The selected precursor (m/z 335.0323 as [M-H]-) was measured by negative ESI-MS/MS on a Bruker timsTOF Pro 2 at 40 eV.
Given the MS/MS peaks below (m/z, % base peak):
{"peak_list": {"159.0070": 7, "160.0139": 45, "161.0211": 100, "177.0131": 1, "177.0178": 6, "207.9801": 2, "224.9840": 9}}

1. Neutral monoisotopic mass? 336.0392
2. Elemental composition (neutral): C12H11F3N2O4S
3. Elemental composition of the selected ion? C12H10F3N2O4S-
4. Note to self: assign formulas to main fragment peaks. 224.9840 C7H4F3O3S-, 160.0139 C7H3F3O-, 159.0070 C7H2F3O-
5. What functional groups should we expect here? phenol, sulfonamide, benzene ring, trifluoromethyl
6. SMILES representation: Cc1noc(C)c1NS(=O)(=O)c1cc(O)cc(C(F)(F)F)c1
